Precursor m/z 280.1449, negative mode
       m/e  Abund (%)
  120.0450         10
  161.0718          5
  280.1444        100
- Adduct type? [M-H]-
- Provide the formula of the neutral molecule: C17H19N3O
- Can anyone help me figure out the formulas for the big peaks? 161.0718 C9H9N2O-; 120.0450 C7H6NO-
- how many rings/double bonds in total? 10
- Structural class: Amines
- Enter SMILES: Cc1ccc(N(CC2=NCCN2)c2cccc(O)c2)cc1
- What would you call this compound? phentolamine
- MS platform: Orbitrap ID-X
- Which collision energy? 20% (normalized)
